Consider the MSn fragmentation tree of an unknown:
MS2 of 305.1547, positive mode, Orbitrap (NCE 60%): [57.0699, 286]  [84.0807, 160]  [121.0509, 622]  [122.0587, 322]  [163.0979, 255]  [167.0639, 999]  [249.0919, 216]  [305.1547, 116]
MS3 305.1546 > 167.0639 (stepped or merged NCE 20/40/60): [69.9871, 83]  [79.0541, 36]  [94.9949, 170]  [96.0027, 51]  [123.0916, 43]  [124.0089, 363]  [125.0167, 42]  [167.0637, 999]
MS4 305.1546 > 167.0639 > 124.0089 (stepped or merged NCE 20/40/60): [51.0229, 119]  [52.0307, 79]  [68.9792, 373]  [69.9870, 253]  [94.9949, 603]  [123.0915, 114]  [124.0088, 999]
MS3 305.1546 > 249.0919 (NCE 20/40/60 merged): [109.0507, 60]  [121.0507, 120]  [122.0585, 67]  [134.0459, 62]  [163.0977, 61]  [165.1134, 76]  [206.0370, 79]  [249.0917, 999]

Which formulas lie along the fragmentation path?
C14H21N6S+ -(C4H8)-> C10H13N6S+
adduct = [M+H]+
formula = C14H20N6S
smiles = CC(C)Cc1cc(-c2nn3c(C(C)(C)C)nnc3s2)n[nH]1
